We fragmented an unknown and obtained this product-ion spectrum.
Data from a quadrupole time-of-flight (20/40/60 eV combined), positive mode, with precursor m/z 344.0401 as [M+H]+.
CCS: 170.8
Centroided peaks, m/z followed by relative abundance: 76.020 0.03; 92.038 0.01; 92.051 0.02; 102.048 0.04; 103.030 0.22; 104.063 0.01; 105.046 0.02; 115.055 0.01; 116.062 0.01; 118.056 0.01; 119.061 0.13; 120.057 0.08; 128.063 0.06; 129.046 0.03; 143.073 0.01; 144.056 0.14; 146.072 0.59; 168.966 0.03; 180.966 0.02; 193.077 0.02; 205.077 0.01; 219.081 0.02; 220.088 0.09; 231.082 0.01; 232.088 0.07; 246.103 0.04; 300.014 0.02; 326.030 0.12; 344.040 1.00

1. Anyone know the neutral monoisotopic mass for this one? 343.0320
2. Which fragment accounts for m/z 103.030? C6H3N2+
3. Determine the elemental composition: C16H14BrN3O
4. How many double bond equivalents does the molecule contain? 11
5. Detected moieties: aniline nitrogen, nitrile, benzene ring, pyridine, morpholine, aryl bromide
6. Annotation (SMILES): N#Cc1ccc(N2CCOC(c3ccccc3Br)C2)nc1
